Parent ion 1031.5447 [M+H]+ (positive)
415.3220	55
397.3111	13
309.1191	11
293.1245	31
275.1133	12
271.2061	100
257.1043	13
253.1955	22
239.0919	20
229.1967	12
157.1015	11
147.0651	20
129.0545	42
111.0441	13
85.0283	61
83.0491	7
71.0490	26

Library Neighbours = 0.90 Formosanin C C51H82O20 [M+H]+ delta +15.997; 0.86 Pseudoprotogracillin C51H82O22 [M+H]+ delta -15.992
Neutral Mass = 1030.5349
Formula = C51H82O21
Precursor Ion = C51H83O21+
Fragments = 147.0651 C6H11O4+, 129.0545 C6H9O3+, 111.0441 C6H7O2+, 85.0283 C4H5O2+, 83.0491 C5H7O+, 71.0490 C4H7O+
Class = Lipids and lipid-like molecules > Steroids and steroid derivatives > Steroidal glycosides
Np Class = Terpenoids; Steroids
Groups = alcohol, glycoside, steroid-type tetracycle
Smiles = CC1=C(CCC(C)COC2OC(CO)C(O)C(O)C2O)OC2CC3C4CC=C5CC(OC6OC(CO)C(OC7OC(C)C(O)C(O)C7O)C(O)C6OC6OC(C)C(O)C(O)C6O)CCC5(C)C4CCC3(C)C12
Name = Pseudoprotodioscin
Reported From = Smilax china, Dioscorea panthaica, Smilax stans, Asparagus cochinchinensis and others
Instrument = Orbitrap ID-X, MSn scans merged into one pseudo-MS2
Collision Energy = NCE 15/20/40/60 merged
